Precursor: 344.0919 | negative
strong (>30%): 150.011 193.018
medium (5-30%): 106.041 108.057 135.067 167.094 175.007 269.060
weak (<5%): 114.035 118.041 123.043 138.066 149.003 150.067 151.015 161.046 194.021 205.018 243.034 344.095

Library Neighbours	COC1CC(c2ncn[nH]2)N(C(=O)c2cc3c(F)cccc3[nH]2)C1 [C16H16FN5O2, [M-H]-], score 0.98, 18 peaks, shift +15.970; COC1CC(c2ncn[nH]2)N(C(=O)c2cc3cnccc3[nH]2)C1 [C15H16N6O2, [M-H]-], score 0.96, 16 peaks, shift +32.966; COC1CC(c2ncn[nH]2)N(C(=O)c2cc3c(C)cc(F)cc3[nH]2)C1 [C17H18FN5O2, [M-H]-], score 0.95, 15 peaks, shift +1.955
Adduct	[M-H]-
Candidate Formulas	C16H16ClN5O2 (-0.2 ppm), C13H20Cl2F3N3 (+1.6 ppm), C13H22ClF2NO3S (+4.3 ppm), C12H24ClNO6S (-6.1 ppm); 77 CHNOPSFCl formulas within 10 ppm
Formula	C16H16ClN5O2
Smiles	COC1CC(c2ncn[nH]2)N(C(=O)c2cc3ccc(Cl)cc3[nH]2)C1
Instrument	Bruker timsTOF Pro 2
Collision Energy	40 eV
Ccs	179.9
